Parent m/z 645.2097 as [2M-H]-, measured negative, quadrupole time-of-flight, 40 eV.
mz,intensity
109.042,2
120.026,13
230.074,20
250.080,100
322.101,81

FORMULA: C15H15F2N3O3
FRAGMENTS: 322.101 C15H14F2N3O3-; 250.080 C12H10F2N3O-; 230.074 C12H9FN3O-; 120.026 C7H3FN-
SMILES: c1(F)cccc(CN(CCC(=O)O)C(=O)c2cnn(C)c2)c1F
NAME: 3-{N-[(2,3-difluorophenyl)methyl]-1-(1-methyl-1H-pyrazol-4-yl)formamido}propanoic acid
